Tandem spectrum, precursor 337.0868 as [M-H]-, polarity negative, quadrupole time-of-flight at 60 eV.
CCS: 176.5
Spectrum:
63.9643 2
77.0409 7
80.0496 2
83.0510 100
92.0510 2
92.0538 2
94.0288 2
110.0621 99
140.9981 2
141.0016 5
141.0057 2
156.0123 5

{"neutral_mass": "338.0936", "formula": "C15H18N2O5S", "smiles": "O=C(O)C1(C(=O)N2CCN(S(=O)(=O)c3ccccc3)CC2)CC1", "name": "1-[4-(benzenesulfonyl)piperazine-1-carbonyl]cyclopropane-1-carboxylic acid"}
